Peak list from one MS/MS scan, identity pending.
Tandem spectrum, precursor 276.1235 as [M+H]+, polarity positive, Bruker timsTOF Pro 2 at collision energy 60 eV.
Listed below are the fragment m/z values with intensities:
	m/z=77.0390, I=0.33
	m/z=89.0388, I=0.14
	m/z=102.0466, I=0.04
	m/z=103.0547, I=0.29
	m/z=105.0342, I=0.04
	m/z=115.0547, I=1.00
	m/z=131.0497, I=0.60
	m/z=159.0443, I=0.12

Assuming [M+H]+, subtracting the adduct gives 276.1235 - 1.0073 = 275.1162 Da for the neutral.
Entry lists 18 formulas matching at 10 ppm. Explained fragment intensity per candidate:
C15H17NO4 +1.7 ppm, 100%
C8H14FN7O3 +7.3 ppm, 100%
C13H14FN5O -7.3 ppm, 100%
Rather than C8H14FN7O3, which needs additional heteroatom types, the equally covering C15H17NO4 is selected (+1.7 ppm, RDBE 8).
Going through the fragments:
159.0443 C10H7O2+, loss of C5H11NO2
131.0497 C9H7O+, loss of C6H11NO3
115.0547 C9H7+, loss of C6H11NO4
105.0342 C7H5O+, loss of C8H13NO3
103.0547 C8H7+, loss of C7H11NO4
89.0388 C7H5+, loss of C8H13NO4
77.0390 C6H5+, loss of C9H13NO4; phenyl
For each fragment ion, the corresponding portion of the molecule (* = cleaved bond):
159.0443 *C(=O)C1=Cc2ccccc2OC1
131.0497 *C1=Cc2ccccc2OC1
105.0342 *COc1ccccc1*
77.0390 *c1ccccc1*
What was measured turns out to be c12ccccc1OCC(C(=O)NCC1(CO)COC1)=C2, i.e. C15H17NO4.
